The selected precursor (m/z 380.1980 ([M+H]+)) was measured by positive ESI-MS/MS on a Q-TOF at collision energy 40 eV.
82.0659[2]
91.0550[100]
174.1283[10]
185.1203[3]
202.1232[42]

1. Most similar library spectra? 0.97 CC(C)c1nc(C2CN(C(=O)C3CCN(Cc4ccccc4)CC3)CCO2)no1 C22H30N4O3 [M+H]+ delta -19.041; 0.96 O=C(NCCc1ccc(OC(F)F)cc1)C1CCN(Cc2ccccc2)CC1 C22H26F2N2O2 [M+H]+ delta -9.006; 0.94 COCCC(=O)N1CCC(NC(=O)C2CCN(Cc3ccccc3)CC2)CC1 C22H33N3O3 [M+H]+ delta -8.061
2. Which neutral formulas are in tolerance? C14H29F4N3O2S (-2.5 ppm), C22H25N3O3 (+3.0 ppm), C22H25F4N (-4.2 ppm), C18H29F3NO2P (+5.1 ppm); 55 CHNOPSFCl formulas within 10 ppm
3. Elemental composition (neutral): C22H25N3O3
4. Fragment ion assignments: 202.1232 C13H16NO+; 185.1203 C13H15N+; 174.1283 C12H16N+; 91.0550 C7H7+
5. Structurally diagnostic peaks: 91.0550 = benzyl/tropylium
6. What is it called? 1-benzyl-N-(4-methyl-3-oxo-3,4-dihydro-2H-1,4-benzoxazin-6-yl)piperidine-4-carboxamide
7. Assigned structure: CN1C(=O)COc2ccc(NC(=O)C3CCN(Cc4ccccc4)CC3)cc21
